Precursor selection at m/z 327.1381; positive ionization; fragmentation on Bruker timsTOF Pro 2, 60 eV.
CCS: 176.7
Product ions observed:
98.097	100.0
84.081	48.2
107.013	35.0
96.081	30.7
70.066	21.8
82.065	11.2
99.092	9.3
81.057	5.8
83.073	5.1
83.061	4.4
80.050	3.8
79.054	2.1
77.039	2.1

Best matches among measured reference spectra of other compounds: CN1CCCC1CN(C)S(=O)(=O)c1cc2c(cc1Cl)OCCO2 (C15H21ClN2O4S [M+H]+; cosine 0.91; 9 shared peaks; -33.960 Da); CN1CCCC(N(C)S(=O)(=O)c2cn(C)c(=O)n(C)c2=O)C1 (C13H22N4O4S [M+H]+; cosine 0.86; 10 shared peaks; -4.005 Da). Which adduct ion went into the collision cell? [M+H]+. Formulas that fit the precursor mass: C15H22N2O4S (+2.4 ppm), C11H15F5N6 (+9.2 ppm), C12H18N6O5 (-9.3 ppm), C20H22O2S (-9.9 ppm); 54 CHNOPSFCl formulas within 10 ppm. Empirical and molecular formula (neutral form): C15H22N2O4S. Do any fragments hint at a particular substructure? 84.081 = tetrahydropyridinium (piperidine type). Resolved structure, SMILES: CN1CCCC(N(C)S(=O)(=O)c2cccc3c2OCCO3)C1. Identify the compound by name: N-methyl-N-(1-methylpiperidin-3-yl)-2,3-dihydro-1,4-benzodioxine-5-sulfonamide.
